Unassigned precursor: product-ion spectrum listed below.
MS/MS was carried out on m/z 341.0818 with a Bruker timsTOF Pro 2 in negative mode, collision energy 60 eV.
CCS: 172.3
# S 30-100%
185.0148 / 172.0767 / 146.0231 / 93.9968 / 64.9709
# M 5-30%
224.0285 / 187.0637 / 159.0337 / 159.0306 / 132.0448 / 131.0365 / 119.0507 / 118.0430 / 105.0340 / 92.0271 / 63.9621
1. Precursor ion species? [M-H]-
2. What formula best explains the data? C14H18N2O6S
3. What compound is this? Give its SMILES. CNS(=O)(=O)c1cc(C(=O)N(CC(=O)O)C2CC2)ccc1OC
